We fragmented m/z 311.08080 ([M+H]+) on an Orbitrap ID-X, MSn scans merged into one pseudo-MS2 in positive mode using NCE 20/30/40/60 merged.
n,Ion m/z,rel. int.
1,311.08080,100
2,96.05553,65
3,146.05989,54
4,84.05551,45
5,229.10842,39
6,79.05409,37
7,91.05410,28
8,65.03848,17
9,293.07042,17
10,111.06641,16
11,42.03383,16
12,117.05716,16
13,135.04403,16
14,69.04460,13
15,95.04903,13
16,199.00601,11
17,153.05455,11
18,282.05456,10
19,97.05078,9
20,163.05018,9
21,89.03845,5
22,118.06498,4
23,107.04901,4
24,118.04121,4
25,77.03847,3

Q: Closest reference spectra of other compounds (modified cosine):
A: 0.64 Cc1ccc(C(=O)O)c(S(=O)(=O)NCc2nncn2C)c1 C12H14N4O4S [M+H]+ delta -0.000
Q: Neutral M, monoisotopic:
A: 310.0736
Q: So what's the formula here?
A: C12H14N4O4S
Q: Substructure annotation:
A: carboxylic acid, sulfonamide, benzene ring
Q: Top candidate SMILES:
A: Cc1cc(S(=O)(=O)NCc2nncn2C)ccc1C(=O)O
